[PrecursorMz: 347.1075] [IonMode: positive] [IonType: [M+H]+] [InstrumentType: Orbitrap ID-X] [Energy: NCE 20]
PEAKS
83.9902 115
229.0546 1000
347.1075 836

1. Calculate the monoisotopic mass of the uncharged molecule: 346.1001
2. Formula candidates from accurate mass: C13H25F2O2PS2 (+0.2 ppm), C18H14N6S (+0.5 ppm), C9H18Cl2F2N8 (+0.8 ppm), C11H20F2N2O6S (-2.3 ppm), C17H15F5O2 (+2.9 ppm); 46 CHNOPSFCl formulas within 5 ppm
3. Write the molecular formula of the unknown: C18H14N6S
4. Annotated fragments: 229.0546 C11H9N4S+
5. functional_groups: benzene ring; imidazole
6. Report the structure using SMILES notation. c1ccc(Cc2nn3c(Cn4cnc5ccccc54)nnc3s2)cc1
